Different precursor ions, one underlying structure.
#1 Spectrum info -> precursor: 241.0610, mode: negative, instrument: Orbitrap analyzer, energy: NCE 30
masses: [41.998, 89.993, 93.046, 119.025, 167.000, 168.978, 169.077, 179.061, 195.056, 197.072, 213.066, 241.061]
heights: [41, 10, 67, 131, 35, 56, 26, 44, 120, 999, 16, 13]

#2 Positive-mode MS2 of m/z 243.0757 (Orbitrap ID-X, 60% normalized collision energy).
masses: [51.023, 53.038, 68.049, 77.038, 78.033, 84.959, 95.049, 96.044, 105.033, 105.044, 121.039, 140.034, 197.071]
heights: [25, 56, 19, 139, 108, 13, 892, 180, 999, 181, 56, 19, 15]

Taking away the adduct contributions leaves 242.0683 from 241.0610 as [M-H]-; 242.0684 from 243.0757 as [M+H]+.
1. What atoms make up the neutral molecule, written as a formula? C13H10N2O3
2. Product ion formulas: from the [M+H]+ precursor, 105.044 C6H5N2+; 105.033 C7H5O+; 96.044 C5H6NO+; 78.033 C5H4N+; 77.038 C6H5+
3. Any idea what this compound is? 3-benzamidopyridine-4-carboxylic acid
4. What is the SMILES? O=C(Nc1cnccc1C(=O)O)c1ccccc1
